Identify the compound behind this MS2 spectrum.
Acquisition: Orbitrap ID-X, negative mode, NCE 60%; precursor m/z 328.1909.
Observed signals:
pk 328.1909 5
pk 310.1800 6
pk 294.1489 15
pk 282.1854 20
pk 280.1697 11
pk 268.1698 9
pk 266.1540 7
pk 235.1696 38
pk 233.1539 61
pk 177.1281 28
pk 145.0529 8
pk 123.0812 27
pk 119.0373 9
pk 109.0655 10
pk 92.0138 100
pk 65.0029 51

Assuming [M-H]-, what neutral mass results? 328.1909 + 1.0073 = 329.1982 Da.
Within 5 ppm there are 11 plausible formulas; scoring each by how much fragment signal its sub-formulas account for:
C14H28N5O2P +0.3 ppm, 89%
C13H24FN7O2 +1.9 ppm, 87%
C20H27NO3 -2.8 ppm, 96%
The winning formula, C20H27NO3, shows a -2.8 ppm deviation and RDBE 8.
MS2 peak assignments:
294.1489 C19H20NO2-, loss of CH6O
282.1854 C19H24NO-, loss of CH2O2
280.1697 C19H22NO-, loss of CH4O2
235.1696 C15H23O2-, loss of C5H3NO
233.1539 C15H21O2-, loss of C5H5NO
177.1281 C12H17O-, loss of C8H9NO2
123.0812 C8H11O-, loss of C12H15NO2
92.0138 C5H2NO-, loss of C15H24O2
65.0029 C4HO-, loss of C16H25NO2
Answer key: Trilostane (C20H27NO3); SMILES CC12CCC3C(CCC45OC4C(O)=C(C#N)CC35C)C1CCC2O
Based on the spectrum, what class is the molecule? Estrane steroids
